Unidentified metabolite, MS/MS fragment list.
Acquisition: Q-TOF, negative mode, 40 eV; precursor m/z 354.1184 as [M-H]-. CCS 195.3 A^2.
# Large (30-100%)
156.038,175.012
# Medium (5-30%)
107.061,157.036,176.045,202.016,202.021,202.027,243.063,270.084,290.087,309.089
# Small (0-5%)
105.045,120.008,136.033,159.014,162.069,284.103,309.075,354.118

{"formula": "C15H16F3N5O2", "smiles": "CC1Cc2c(C(=O)NCc3ncc(C(F)(F)F)cn3)n[nH]c2C(C)O1"}
